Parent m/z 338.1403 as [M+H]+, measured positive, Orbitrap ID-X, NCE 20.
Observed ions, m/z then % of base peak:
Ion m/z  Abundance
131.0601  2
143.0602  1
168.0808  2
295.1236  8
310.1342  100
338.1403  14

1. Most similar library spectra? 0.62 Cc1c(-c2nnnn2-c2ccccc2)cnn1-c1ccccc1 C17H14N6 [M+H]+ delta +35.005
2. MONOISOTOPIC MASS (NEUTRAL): 337.1327
3. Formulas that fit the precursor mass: C21H15N5 (+0.8 ppm), C18H24FNS2 (-1.2 ppm), C15H22F3NO2S (+2.0 ppm); 26 CHNOPSFCl formulas within 5 ppm
4. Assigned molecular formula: C21H15N5
5. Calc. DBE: 17
6. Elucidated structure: c1ccc(-c2ccc(-n3nnnc3-c3c[nH]c4ccccc34)cc2)cc1
